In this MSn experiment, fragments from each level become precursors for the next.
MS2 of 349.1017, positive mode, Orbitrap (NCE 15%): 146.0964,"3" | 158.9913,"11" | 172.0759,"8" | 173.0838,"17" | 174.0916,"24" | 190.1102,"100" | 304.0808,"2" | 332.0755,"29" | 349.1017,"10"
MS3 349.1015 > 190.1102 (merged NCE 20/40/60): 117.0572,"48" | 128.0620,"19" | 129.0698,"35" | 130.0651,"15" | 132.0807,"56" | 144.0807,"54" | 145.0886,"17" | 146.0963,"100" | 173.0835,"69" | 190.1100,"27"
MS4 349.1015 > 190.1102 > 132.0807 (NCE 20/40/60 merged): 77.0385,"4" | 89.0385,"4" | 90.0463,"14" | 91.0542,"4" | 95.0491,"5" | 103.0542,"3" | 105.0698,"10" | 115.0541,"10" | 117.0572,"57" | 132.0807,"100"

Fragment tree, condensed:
C17H18FN2O3S+ -(C6H4FO2S)-> C11H14N2O+ -(C2H4NO)-> C9H10N+
Which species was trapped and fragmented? [M+H]+
Suggest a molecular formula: C17H17FN2O3S
Which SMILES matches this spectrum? c1(C2NC(=O)CCC2NS(=O)(=O)c2ccc(F)cc2)ccccc1
